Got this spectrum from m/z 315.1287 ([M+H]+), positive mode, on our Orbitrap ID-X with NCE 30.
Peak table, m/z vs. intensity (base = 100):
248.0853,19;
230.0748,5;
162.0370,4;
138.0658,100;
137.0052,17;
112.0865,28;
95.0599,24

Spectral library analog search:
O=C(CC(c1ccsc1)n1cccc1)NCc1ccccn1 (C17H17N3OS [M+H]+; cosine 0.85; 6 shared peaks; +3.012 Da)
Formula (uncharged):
C16H18N4OS
Parent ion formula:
C16H19N4OS+
SMILES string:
O=C(CC(c1ccsc1)n1cccc1)NCCc1cnc[nH]1
